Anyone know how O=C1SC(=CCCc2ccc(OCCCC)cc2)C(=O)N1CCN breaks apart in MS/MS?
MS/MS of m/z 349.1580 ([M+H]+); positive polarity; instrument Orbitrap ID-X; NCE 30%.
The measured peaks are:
107.049   61 = C7H7O+
163.112   100 = C11H15O+
229.123   3 = C15H17O2+
332.132   13 = C18H22NO3S+
349.159   2 = C18H25N2O3S+
